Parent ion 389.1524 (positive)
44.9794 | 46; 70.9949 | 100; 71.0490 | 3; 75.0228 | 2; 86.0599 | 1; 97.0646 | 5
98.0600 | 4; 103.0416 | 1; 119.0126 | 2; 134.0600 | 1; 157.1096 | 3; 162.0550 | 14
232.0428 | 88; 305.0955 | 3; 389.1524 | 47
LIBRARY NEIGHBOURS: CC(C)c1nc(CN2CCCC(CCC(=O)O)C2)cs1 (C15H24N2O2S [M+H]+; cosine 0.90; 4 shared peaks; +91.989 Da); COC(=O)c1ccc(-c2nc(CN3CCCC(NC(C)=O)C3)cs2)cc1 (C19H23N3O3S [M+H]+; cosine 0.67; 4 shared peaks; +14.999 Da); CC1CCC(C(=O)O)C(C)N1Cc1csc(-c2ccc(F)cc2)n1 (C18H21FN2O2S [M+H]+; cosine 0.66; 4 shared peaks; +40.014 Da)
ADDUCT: [M+H]+
FORMULA: C20H24N2O4S
RDBE: 10
GROUPS: ester, methoxy, tertiary amine, benzene ring, morpholine, thiazole
SMILES: c1cc(C(=O)OC)ccc1-c1nc(CN2CCOC(C3CCCO3)C2)cs1
INSTRUMENT: Orbitrap ID-X, MSn scans merged into one pseudo-MS2
COLLISION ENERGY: NCE 20/40/45/60 merged
